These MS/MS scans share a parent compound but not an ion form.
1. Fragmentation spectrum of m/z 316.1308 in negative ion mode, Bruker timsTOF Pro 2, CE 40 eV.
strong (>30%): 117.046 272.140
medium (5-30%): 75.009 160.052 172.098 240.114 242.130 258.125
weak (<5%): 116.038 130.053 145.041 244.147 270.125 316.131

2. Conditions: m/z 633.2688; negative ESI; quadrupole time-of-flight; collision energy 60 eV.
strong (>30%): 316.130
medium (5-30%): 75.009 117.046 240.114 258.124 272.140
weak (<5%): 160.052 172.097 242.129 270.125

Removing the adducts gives 317.1381 from 316.1308 as [M-H]-, 317.1380 from 633.2688 as [2M-H]-.
{"formula": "C16H19N3O4", "fragments": "from the [2M-H]- precursor, 316.130 C16H18N3O4-; 272.140 C15H18N3O2-; 258.124 C14H16N3O2-; 240.114 C14H14N3O-; 75.009 C2H3O3-", "smiles": "c1ccc2cc(C(=O)N3CCC(COCC(=O)O)CC3)[nH]c2n1", "name": "2-[(1-{1H-pyrrolo[2,3-b]pyridine-2-carbonyl}piperidin-4-yl)methoxy]acetic acid"}
